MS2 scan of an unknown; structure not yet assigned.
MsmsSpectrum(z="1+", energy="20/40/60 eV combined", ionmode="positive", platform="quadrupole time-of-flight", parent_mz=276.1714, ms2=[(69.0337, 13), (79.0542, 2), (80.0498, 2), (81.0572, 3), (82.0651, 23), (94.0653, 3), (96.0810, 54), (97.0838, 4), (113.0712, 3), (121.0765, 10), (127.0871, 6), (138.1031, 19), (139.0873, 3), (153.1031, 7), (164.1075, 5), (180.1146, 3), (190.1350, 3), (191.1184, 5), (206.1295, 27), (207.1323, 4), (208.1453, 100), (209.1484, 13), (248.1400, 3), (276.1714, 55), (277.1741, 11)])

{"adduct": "[M+H]+", "formula": "C15H21N3O2", "smiles": "CC(C)c1nnc(C23CCC2CCN3C(=O)C2CC2)o1"}
